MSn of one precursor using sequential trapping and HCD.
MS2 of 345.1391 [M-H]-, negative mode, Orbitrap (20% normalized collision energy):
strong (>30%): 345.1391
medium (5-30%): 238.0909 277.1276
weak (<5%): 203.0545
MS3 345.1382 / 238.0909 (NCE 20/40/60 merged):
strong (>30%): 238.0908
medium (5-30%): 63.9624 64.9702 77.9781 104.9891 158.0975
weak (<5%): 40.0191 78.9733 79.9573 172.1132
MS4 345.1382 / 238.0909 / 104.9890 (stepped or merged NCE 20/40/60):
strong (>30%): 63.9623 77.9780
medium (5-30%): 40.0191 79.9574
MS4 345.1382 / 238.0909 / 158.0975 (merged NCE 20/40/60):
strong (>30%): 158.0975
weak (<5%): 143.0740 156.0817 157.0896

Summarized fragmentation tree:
C17H21N4O2S-, minus C5H5N3 gives C12H16NO2S-, minus C10H13 gives C2H3NO2S-
- Anyone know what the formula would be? C17H22N4O2S
- Canonical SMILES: Cc1cc(C)c(C)c(S(=O)(=O)NC2CN(c3cnccn3)C2)c1C
